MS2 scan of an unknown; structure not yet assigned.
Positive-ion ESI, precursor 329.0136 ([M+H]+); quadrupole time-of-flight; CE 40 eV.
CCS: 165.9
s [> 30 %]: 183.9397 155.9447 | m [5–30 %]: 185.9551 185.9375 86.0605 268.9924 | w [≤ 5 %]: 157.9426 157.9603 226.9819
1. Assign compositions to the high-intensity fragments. 268.9924 C10H10BrN2O2+, 185.9551 C6H5BrNO+, 183.9397 C6H3BrNO+, 155.9447 C5H3BrN+, 86.0605 C4H8NO+
2. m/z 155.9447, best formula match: C5H3BrN+
3. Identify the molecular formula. C12H13BrN2O4
4. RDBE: 7
5. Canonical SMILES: O=C(O)CC1COCCN1C(=O)c1cncc(Br)c1
